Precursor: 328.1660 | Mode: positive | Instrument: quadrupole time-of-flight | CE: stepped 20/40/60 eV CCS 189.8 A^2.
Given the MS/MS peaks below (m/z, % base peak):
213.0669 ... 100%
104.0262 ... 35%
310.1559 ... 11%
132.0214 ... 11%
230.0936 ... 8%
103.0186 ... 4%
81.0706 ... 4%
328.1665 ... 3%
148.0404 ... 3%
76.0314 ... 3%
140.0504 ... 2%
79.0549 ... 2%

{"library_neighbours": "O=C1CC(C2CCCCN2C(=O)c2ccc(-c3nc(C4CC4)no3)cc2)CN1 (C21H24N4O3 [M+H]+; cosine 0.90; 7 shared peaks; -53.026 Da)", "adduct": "[M+H]+", "neutral_mass": "327.1583", "formula": "C18H21N3O3", "smiles": "O=C(NCC1(CO)CCC1)c1ccc(-c2nc(C3CC3)no2)cc1"}
